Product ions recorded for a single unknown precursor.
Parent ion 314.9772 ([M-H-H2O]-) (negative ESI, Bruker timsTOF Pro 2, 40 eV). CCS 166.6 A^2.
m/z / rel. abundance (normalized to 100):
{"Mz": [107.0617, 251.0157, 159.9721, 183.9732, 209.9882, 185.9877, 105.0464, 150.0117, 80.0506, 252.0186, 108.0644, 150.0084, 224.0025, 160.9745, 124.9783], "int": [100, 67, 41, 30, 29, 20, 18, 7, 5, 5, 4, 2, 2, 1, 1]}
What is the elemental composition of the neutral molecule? C12H12Cl2N2O3S
What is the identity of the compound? 3,4-dichloro-N-(3-cyanooxolan-3-yl)-N-methylbenzene-1-sulfonamide
Structure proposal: C(#N)C1(N(C)S(=O)(=O)c2ccc(Cl)c(Cl)c2)CCOC1
